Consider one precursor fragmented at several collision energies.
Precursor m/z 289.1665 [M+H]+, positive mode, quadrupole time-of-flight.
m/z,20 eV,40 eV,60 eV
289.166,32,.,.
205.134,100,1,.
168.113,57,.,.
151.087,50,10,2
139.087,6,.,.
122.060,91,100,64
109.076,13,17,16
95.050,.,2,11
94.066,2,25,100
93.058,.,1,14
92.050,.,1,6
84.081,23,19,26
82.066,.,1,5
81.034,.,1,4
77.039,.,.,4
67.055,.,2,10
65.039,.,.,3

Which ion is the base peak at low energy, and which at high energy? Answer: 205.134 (C12H17N2O+) and 94.066 (C6H8N+), respectively.
fragments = 205.134 C12H17N2O+; 168.113 C8H14N3O+; 151.087 C8H11N2O+; 122.060 C7H8NO+; 109.076 C6H9N2+; 94.066 C6H8N+; 93.058 C6H7N+; 84.081 C5H10N+
formula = C15H20N4O2
smiles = Cc1ccc(O)c(CNC2(c3noc(C)n3)CCCC2)n1
